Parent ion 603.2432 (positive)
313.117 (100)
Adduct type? [2M+Na]+
Monoisotopic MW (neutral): 290.1267
MolecularFormula: C15H18N2O4
Major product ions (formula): 313.117 C15H18N2NaO4+
Instrument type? Bruker timsTOF Pro 2
CE: stepped 20/40/60 eV
CCS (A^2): 222.0
